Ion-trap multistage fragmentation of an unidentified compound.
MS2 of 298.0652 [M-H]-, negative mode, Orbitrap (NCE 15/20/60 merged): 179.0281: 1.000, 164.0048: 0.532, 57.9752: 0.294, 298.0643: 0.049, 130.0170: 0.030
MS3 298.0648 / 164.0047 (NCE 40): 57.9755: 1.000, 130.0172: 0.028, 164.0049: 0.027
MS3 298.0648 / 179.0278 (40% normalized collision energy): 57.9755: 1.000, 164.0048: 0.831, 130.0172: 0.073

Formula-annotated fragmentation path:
C15H12N3O2S-, minus C8H8NO gives C7H4N2OS-
C15H12N3O2S-, minus C7H5NO gives C8H7N2OS-
Which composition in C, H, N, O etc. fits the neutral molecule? C15H13N3O2S
Class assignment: N-phenylureas
Structure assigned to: Frentizole
Molecular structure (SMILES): COc1ccc2nc(NC(=O)Nc3ccccc3)sc2c1
